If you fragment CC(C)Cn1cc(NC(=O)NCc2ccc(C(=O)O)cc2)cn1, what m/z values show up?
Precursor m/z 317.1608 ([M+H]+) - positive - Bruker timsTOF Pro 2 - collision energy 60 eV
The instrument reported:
77.0395:21 79.0545:4 82.0405:8 84.0562:5 89.0398:8 104.0504:3 107.0497:100 110.0353:65 132.0455:3 135.0446:22
Ion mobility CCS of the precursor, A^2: 185.8
